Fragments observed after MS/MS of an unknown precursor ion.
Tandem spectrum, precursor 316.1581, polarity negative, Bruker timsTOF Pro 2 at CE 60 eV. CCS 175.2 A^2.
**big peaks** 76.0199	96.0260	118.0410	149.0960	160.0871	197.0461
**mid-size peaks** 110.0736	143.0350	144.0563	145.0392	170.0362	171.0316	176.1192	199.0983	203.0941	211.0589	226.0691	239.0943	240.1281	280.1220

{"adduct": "[M-H]-", "formula": "C16H20FN5O", "smiles": "CC(C)c1nc(C2CCCCN2C(=O)c2ccncc2F)n[nH]1", "name": "3-fluoro-4-{2-[5-(propan-2-yl)-1H-1,2,4-triazol-3-yl]piperidine-1-carbonyl}pyridine"}
